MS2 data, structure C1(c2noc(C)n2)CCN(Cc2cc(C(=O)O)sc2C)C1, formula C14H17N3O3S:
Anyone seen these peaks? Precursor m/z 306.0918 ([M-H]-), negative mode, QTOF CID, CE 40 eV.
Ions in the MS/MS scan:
**+++ (over 30%)** 83.0246 [C3H3N2O-]	109.0405 [C5H5N2O-]	152.0830 [C7H10N3O-]
**++ (5 to 30%)** 82.0401	124.0513 [C5H6N3O-]	205.0826
**+ (up to 5%)** 82.0429	123.0582	137.0595	164.0840 [C8H10N3O-]
